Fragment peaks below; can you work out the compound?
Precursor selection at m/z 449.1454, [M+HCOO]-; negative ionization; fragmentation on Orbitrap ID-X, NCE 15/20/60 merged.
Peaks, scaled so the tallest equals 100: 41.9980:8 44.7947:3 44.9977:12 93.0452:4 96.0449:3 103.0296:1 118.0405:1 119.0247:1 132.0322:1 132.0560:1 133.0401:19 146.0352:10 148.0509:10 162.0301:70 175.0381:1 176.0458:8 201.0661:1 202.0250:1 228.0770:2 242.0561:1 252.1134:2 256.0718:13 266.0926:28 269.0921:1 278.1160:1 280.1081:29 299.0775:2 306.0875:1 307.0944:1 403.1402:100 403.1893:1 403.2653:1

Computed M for [M+HCOO]-: 449.1454 - 44.9982 = 404.1472
Only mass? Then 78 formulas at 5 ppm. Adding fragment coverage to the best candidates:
C23H21FN4S +0.3 ppm, 69%
C16H21N8O3P -0.6 ppm, 69%
C22H20N4O4 -3.1 ppm, 99%
Fragment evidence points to C22H20N4O4; deviation -3.1 ppm, 15 rings plus double bonds.
Annotated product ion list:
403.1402 C22H19N4O4-, loss of formic acid from the adduct (CH2O2)
280.1081 C16H14N3O2-, loss of C7H7NO4
266.0926 C15H12N3O2-, loss of C8H9NO4
176.0458 C8H6N3O2-, loss of C15H15NO4
162.0301 C7H4N3O2-, loss of C16H17NO4
148.0509 C7H6N3O-, loss of C16H15NO5
146.0352 C7H4N3O-, loss of C16H17NO5
41.9980 CNO-, loss of C22H21N3O5; cyanate
Interpreted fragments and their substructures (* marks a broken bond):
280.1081 *Cn1c(=O)n(CCc2ccccc2)c(=O)c2ncccc21
266.0926 *n1c(=O)n(CCc2ccccc2)c(=O)c2ncccc21
162.0301 *n1c(=O)c2ncccc2n(*)c1=O
Best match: O=C(Cn1c(=O)n(CCc2ccccc2)c(=O)c2ncccc21)NCc1ccco1 [C22H20N4O4]
